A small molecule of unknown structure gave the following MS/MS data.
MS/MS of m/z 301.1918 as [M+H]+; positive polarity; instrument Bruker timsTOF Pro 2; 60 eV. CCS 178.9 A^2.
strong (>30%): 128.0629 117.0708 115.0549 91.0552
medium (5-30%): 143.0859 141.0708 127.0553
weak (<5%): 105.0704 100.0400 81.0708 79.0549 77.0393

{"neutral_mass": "300.1838", "precursor_ion": "C18H25N2O2+", "fragments": "143.0859 C11H11+; 141.0708 C11H9+; 128.0629 C10H8+; 127.0553 C10H7+; 117.0708 C9H9+; 115.0549 C9H7+; 91.0552 C7H7+; 79.0549 C6H7+", "diagnostic_ions": "91.0552 = benzyl/tropylium; 77.0393 = phenyl", "formula": "C18H24N2O2", "rdbe": "8", "groups": "amide; benzene ring", "smiles": "CNC(=O)CC(=O)N1CCCCCC1C=Cc1ccccc1"}
